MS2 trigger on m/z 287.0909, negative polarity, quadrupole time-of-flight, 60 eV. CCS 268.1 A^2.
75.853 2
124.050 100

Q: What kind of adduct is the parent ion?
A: [M+Cl]-
Q: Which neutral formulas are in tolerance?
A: C10H20O7 (+2.4 ppm), C11H16N4O3 (-2.9 ppm), C8H17FN4O4 (-7.5 ppm), C9H21N2O4P (-9.5 ppm); 11 CHNOPSFCl formulas within 10 ppm
Q: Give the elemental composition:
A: C11H16N4O3
Q: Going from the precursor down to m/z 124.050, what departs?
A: C6H10ClNO2
Q: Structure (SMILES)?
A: COc1nccc(NC(=O)NC2(CO)CCC2)n1
